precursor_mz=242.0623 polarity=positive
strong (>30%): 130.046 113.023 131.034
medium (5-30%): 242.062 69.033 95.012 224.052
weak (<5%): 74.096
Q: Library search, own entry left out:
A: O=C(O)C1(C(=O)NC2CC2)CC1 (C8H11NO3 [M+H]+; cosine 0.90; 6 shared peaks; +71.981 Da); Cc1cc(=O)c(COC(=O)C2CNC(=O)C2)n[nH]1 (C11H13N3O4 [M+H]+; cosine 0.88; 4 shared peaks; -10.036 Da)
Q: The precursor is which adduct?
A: [M+H]+
Q: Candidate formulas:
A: C11H9F2NO3 (-0.1 ppm), C8H14Cl2FN3 (+0.6 ppm), C6H15N3O3S2 (-1.9 ppm), C5H10F2N5O2P (+4.2 ppm), C8H16ClNO3S (+4.5 ppm); 11 CHNOPSFCl formulas within 5 ppm
Q: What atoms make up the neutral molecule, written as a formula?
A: C11H9F2NO3
Q: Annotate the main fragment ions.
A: 130.046 C6H6F2N+; 113.023 C5H5O3+; 69.033 C4H5O+
Q: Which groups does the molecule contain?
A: carboxylic acid, amide, benzene ring, aryl fluoride
Q: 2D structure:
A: O=C(O)C1(C(=O)Nc2c(F)cccc2F)CC1
Q: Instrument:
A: Orbitrap ID-X
Q: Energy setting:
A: 15% (normalized)
